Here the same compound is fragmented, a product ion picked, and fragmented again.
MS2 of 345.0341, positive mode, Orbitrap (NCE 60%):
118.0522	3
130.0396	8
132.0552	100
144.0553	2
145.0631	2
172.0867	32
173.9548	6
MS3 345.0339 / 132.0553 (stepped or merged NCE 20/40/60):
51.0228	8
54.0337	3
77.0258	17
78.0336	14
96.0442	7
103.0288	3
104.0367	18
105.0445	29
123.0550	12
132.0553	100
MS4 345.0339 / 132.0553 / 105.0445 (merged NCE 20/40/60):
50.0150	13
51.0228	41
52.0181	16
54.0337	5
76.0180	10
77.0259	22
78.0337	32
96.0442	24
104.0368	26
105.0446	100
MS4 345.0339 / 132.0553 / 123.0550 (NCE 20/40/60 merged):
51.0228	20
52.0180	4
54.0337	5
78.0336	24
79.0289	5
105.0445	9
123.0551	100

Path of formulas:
C15H14BrN4O+, minus C8H8BrNO gives C7H6N3+, minus CHN gives C6H5N2+
1. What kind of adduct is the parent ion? [M+H]+
2. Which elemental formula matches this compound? C15H13BrN4O
3. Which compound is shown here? 4-{3-[(3-bromopyridin-4-yl)oxy]pyrrolidin-1-yl}pyridine-2-carbonitrile
4. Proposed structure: N#Cc1cc(N2CCC(Oc3ccncc3Br)C2)ccn1
